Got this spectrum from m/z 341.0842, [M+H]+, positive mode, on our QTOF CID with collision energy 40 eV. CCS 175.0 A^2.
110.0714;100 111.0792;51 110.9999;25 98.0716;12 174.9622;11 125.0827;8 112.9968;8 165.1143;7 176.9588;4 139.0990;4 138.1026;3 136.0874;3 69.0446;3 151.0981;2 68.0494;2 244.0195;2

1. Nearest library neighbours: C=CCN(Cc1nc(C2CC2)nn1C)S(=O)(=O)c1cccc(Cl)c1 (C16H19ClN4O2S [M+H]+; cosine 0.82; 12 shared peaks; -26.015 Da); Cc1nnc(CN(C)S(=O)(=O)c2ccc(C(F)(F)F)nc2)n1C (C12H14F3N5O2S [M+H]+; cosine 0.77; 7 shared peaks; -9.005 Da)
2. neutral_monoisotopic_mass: 340.0761
3. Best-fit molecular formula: C14H17ClN4O2S
4. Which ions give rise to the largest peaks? 174.9622 C6H4ClO2S+; 125.0827 C5H9N4+; 110.9999 C6H4Cl+; 110.0714 C5H8N3+; 98.0716 C4H8N3+
5. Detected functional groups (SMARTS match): sulfonamide, benzene ring, aryl chloride
6. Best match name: 3-chloro-N-[(4,5-dimethyl-4H-1,2,4-triazol-3-yl)methyl]-N-(prop-2-en-1-yl)benzene-1-sulfonamide
7. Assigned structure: C=CCN(Cc1nnc(C)n1C)S(=O)(=O)c1cccc(Cl)c1
